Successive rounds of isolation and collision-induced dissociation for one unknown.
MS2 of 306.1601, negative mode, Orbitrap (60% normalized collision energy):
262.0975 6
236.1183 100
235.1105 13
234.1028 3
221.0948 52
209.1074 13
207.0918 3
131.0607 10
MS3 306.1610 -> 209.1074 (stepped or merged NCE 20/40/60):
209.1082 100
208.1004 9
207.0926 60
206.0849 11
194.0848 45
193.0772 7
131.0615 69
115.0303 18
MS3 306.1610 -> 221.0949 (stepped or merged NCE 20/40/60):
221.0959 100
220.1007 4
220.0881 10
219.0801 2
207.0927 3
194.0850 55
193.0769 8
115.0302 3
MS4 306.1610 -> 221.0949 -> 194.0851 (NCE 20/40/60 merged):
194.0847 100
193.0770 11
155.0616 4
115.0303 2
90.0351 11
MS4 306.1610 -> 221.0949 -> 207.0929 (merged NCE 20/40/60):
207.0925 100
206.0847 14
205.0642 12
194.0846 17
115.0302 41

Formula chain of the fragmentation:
C19H20N3O- -(C5H7NO)-> C14H13N2-
C19H20N3O- -(C5H9O)-> C14H11N3- -(CHN)-> C13H10N2-
C19H20N3O- -(C5H9O)-> C14H11N3- -(N)-> C14H11N2-
By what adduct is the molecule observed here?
[M-H]-
Which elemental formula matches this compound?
C19H21N3O
Inferred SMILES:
N(C(=O)CCC)c1cc(-c2nc3ccc(C)cc3[nH]2)ccc1C
Which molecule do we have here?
N-[2-METHYL-5-(6-METHYL-1H-1,3-BENZODIAZOL-2-YL)PHENYL]BUTANAMIDE
